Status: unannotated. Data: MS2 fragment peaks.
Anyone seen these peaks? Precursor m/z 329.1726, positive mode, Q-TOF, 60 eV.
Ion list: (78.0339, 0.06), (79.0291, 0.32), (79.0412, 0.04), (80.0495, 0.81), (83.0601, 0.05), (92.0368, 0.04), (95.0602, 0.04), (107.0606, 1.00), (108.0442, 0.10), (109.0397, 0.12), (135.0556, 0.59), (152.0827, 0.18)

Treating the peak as [M+H]+ leaves a neutral of 329.1726 - 1.0073 = 328.1653 Da.
Accurate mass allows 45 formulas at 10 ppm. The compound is C16H20N6O2 (+1.7 ppm, 10 rings plus double bonds).
How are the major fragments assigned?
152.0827 C7H10N3O+, loss of C9H11N3O
135.0556 C7H7N2O+, loss of C9H14N4O
107.0606 C6H7N2+, loss of C10H14N4O2
80.0495 C5H6N+, loss of C11H15N5O2
79.0291 C4H3N2+, loss of C12H18N4O2
Candidate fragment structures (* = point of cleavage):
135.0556 *C(=O)c1cncnc1CC
107.0606 *c1cncnc1CC
Solution: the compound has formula C16H20N6O2 and SMILES CCc1ncncc1C(=O)N1CCN(c2nccc(OC)n2)CC1.
